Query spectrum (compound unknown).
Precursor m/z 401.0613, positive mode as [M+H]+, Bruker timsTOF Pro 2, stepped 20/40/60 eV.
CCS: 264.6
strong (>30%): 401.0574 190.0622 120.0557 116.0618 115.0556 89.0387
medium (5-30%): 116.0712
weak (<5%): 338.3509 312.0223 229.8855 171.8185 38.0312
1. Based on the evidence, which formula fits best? C18H17BrN4O2
2. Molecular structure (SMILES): Cc1oc(-c2cnn(C)c2)nc1C(=O)NC1CCc2c(Br)cccc21
3. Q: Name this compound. N-(4-bromo-2,3-dihydro-1H-inden-1-yl)-5-methyl-2-(1-methyl-1H-pyrazol-4-yl)-1,3-oxazole-4-carboxamide
